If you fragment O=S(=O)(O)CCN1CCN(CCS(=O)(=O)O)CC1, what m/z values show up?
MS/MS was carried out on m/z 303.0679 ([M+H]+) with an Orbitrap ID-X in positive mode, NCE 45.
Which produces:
152.0374 100
195.0797 50
70.0650 39
127.1228 29
98.0837 21
207.0798 19
192.0563 19
112.0993 17
